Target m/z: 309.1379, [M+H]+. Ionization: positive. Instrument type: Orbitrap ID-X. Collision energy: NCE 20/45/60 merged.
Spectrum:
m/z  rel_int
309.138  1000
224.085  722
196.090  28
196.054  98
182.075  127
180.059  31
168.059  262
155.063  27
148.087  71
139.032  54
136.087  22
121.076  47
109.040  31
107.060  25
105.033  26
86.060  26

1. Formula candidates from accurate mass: C14H20N4O2S (-0.2 ppm), C12H14F2N8 (-1.1 ppm), C15H26Cl2O2 (-1.2 ppm), C16H21ClN2O2 (+4.8 ppm), C9H15F3N8O (-4.8 ppm); 16 CHNOPSFCl formulas within 5 ppm
2. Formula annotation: C14H20N4O2S
3. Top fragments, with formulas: 224.085 C10H14N3OS+; 196.054 C8H10N3OS+; 182.075 C8H12N3S+; 168.059 C7H10N3S+; 148.087 C8H10N3+; 139.032 C6H7N2S+; 121.076 C7H9N2+; 109.040 C5H5N2O+
4. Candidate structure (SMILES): CSc1nc(C)cc(N2CCOC(C(=O)NC3CC3)C2)n1
